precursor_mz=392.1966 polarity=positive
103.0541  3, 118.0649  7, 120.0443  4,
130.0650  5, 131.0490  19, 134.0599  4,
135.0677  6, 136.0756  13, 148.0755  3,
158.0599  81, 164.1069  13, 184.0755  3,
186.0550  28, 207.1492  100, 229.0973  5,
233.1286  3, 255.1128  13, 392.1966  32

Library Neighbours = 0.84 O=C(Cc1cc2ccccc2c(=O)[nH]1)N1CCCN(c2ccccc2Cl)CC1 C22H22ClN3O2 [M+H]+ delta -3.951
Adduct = [M+H]+
Candidate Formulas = C21H27F2N3S (-0.1 ppm), C23H25N3O3 (-0.7 ppm), C20H32ClF2NS (-4.8 ppm); 37 CHNOPSFCl formulas within 5 ppm
Formula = C23H25N3O3
Fragments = 255.1128 C15H15N2O2+; 207.1492 C12H19N2O+; 186.0550 C11H8NO2+; 164.1069 C10H14NO+; 158.0599 C10H8NO+; 136.0756 C8H10NO+; 131.0490 C9H7O+; 118.0649 C8H8N+
Smiles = N1(c2ccccc2OCC)CCN(C(=O)Cc2cc3ccccc3c(=O)[nH]2)CC1
Instrument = Orbitrap ID-X
Collision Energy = merged NCE 20/30/60
